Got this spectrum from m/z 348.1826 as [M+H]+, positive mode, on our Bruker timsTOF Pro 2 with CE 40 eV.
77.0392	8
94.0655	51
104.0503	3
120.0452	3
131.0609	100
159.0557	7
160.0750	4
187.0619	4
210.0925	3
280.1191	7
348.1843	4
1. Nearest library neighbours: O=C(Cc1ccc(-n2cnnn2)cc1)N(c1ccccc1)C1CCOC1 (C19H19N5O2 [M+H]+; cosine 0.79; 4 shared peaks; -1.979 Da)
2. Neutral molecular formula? C20H21N5O
3. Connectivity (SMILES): O=C(Cc1ccc(-n2cnnn2)cc1)N(c1ccccc1)C1CCCC1
